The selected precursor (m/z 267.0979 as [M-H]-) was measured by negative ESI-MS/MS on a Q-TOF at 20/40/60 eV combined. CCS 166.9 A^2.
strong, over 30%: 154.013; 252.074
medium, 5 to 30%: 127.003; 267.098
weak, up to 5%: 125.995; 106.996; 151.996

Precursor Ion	C13H16FN2OS-
Formula	C13H17FN2OS
Smiles	CSc1ccc(NCC(=O)NCC2CC2)cc1F
Name	N-(cyclopropylmethyl)-2-{[3-fluoro-4-(methylsulfanyl)phenyl]amino}acetamide
